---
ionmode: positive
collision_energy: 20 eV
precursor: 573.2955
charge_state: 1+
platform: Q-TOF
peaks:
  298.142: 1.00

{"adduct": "[2M+Na]+", "formula": "C16H21NO3"}
